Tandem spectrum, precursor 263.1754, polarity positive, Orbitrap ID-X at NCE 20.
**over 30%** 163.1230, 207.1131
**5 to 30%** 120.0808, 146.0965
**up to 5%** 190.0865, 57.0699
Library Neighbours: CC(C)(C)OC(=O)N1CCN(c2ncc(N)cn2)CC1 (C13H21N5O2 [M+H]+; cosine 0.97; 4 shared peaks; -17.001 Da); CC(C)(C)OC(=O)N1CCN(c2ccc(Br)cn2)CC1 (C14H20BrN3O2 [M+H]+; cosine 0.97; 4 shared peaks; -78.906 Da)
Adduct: [M+H]+
Candidate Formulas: C15H22N2O2 (0.0 ppm), C8H22N8S (-2.6 ppm), C10H23ClN6 (+3.2 ppm), C12H23FN2O3 (-4.4 ppm)
Formula: C15H22N2O2
Fragments: 207.1131 C11H15N2O2+; 190.0865 C11H12NO2+; 163.1230 C10H15N2+; 146.0965 C10H12N+; 120.0808 C8H10N+
Diagnostic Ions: 57.0699 = butyl cation
Smiles: CC(C)(C)OC(=O)N1CCNCC1c1ccccc1
